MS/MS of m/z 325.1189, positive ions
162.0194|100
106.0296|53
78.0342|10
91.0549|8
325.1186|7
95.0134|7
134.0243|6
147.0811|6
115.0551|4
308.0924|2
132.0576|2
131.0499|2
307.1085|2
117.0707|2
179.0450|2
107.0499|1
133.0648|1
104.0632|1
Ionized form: [M+H]+
What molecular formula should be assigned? C18H16N2O4
Which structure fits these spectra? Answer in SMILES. COc1cccc(C2(NC(=O)c3ncoc3-c3ccco3)CC2)c1
Instrument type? Bruker timsTOF Pro 2
Collision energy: 20/40/60 eV combined
Collision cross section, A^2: 175.5
